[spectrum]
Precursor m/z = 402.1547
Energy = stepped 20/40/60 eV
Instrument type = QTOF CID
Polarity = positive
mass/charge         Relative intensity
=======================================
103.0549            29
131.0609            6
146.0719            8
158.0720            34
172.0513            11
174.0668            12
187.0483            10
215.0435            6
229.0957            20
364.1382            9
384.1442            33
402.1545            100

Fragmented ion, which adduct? [M+H]+. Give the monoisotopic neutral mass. 401.1463. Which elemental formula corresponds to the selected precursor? C20H19F3N5O+. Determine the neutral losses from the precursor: H2O (water) to 384.1442. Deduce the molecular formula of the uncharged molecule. C20H18F3N5O. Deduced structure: O=C(Nc1cc(C(F)(F)F)ccc1N1CCCC1)c1ncn(-c2ccccc2)n1. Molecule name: 1-phenyl-N-[2-(pyrrolidin-1-yl)-5-(trifluoromethyl)phenyl]-1H-1,2,4-triazole-3-carboxamide.
